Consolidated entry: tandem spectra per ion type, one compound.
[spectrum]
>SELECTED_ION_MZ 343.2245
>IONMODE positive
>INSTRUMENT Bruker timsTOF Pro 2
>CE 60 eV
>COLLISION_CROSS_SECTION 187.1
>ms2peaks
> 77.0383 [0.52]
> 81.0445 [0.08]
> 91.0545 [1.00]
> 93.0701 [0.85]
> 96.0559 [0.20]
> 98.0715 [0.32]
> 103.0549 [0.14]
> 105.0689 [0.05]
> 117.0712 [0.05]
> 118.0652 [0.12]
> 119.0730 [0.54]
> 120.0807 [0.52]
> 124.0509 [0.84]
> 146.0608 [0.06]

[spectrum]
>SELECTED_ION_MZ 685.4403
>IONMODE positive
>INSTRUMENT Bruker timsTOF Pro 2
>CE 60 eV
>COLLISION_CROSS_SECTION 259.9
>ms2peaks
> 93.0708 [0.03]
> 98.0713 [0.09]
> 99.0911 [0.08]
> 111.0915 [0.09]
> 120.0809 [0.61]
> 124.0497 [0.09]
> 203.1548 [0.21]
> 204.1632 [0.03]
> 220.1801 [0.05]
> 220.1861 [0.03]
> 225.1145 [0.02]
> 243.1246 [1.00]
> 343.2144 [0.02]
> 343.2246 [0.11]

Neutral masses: 342.2172 from 343.2245 as [M+H]+, 342.2165 from 685.4403 as [2M+H]+.
Molecular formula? C18H26N6O. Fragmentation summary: from the [M+H]+ precursor, 124.0509 C5H6N3O+; 120.0807 C8H10N+; 119.0730 C8H9N+; 93.0701 C7H9+; 91.0545 C7H7+. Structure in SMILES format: CN1CCN(Cc2ccc(CNC(=O)Nc3ccn(C)n3)cc2)CC1.
